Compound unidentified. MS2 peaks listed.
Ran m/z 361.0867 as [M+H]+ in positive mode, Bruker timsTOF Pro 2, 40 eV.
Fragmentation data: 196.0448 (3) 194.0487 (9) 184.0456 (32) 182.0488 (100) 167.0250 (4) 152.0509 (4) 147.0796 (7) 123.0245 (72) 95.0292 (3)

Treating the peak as [M+H]+ leaves a neutral of 361.0867 - 1.0073 = 360.0794 Da.
Mass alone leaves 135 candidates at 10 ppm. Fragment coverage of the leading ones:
C12H11F3N6O4 +0.1 ppm, 100%
C10H14ClFN10S -0.5 ppm, 100%
C17H14ClFN4O2 +1.4 ppm, 100%
On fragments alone C17H14ClFN4O2 and C12H11F3N6O4 are a draw. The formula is C17H14ClFN4O2 (+1.4 ppm, RDBE 12).
Consistent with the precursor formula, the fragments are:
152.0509 C8H7FNO+, loss of C9H8ClN3O
123.0245 C7H4FO+, loss of C10H11ClN4O
Cleaved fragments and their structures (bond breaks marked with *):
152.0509 *CNC(=O)c1ccccc1F
123.0245 *C(=O)c1ccccc1F
The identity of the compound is C(=O)(NCC(=O)Nc1nc2cc(Cl)ccc2n1C)c1ccccc1F, formula C17H14ClFN4O2.
